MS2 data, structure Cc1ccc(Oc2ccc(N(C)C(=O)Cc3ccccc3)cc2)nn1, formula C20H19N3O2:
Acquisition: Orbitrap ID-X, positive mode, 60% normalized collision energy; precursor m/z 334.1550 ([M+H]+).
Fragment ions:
79.0543: 20 C6H7+ | 91.0544: 100 C7H7+ | 106.0654: 74 C7H8N+ | 107.0733: 15 C7H9N+
111.0556: 25 C5H7N2O+ | 201.0906: 8 | 214.0988: 7 | 216.1145: 11 C12H14N3O+
